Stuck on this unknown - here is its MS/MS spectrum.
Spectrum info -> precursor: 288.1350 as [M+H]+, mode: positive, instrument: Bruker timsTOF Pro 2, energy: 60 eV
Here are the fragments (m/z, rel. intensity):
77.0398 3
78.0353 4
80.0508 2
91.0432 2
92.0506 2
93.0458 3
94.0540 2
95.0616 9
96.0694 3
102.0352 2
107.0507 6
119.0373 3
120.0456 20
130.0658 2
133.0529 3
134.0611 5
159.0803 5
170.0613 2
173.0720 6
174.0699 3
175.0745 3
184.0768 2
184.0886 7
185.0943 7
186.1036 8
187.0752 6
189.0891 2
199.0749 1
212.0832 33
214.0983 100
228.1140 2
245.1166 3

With [M+H]+ as the ion type, we get M = 288.1350 - 1.0073 = 287.1277.
A 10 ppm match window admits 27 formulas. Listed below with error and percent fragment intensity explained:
C15H17N3O3 +2.5 ppm, 99%
C13H14FN7 -6.1 ppm, 88%
C9H18N7O2P +6.1 ppm, 98%
C8H14FN9O2 +7.9 ppm, 98%
Rather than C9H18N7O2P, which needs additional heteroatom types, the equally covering C15H17N3O3 is selected (+2.5 ppm, RDBE 9).
Annotated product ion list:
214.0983 C12H12N3O+, loss of C3H6O2 (methyl acetate or propionic acid)
212.0832 C12H10N3O+, loss of C3H8O2
186.1036 C11H12N3+, loss of C4H6O3
184.0886 C11H10N3+, loss of C4H8O3
173.0720 C10H9N2O+, loss of C5H9NO2
107.0507 C7H7O+, loss of C8H11N3O2
93.0458 C5H5N2+, loss of C10H13NO3
Cleaved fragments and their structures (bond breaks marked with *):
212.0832 *Oc1ccccc1-c1nnc2n1CC(*)CC2
107.0507 *c1ccccc1OC
Taken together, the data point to c1ccc(-c2nnc3n2CC(C(=O)OC)CC3)c(OC)c1 (C15H17N3O3).
